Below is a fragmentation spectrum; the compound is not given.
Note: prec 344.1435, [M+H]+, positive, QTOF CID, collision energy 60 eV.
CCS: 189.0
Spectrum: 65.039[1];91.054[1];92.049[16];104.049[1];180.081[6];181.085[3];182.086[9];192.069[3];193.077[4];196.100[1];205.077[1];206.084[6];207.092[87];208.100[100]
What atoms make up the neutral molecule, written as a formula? C18H21N3O2S
Please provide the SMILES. CCN(CC)S(=O)(=O)c1ccc(-c2cn3ccc(C)cc3n2)cc1
